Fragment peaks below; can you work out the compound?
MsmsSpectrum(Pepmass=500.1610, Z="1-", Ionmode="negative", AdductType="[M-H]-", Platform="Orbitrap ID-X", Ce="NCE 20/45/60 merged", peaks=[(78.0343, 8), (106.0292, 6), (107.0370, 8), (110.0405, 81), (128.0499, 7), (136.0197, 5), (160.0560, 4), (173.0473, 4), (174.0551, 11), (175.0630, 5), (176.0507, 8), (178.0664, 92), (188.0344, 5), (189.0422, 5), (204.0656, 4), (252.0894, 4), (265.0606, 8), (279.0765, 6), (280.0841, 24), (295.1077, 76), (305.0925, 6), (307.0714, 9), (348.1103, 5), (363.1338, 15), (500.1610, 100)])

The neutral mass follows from [M-H]- as 500.1610 + 1.0073 = 501.1683 Da.
Elemental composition C28H24FN3O5 (-3.4 ppm, RDBE 18), picked from 187 formulas within 5 ppm.
Interpreting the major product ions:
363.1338 C21H19N2O4-, loss of C7H4FNO
295.1077 C17H15N2O3-, loss of C11H8FNO2
280.0841 C16H12N2O3-, loss of C12H11FNO2
174.0551 C10H8NO2-, loss of C18H15FN2O3
110.0405 C6H5FN-, loss of C22H18N2O5
Interpreted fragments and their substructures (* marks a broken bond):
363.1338 *C1(C(=O)Nc2ccc(Oc3ccnc4cc(OC)c(OC)cc34)cc2)CC1
295.1077 *Nc1ccc(Oc2ccnc3cc(OC)c(OC)cc23)cc1
110.0405 *Nc1ccc(F)cc1
Based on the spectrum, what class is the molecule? Ethers
Record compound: Cabozantinib [C28H24FN3O5] n1ccc(Oc2ccc(NC(=O)C3(C(=O)Nc4ccc(F)cc4)CC3)cc2)c2cc(OC)c(OC)cc12
